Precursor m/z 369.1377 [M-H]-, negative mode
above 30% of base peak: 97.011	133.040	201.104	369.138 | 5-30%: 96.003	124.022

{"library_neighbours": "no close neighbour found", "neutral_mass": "370.1463", "formula": "C19H22N4O2S", "fragments": "201.104 C12H13N2O-, 133.040 C7H5N2O-, 124.022 C6H6NS-, 96.003 C5H4S-", "rdbe": "11", "smiles": "NC(=O)C1CCN(c2ccccc2NC(=O)c2scnc2C2CC2)CC1", "name": "1-[2-(4-cyclopropyl-1,3-thiazole-5-amido)phenyl]piperidine-4-carboxamide", "instrument": "Bruker timsTOF Pro 2", "collision_energy": "stepped 20/40/60 eV", "ccs": "211.8"}
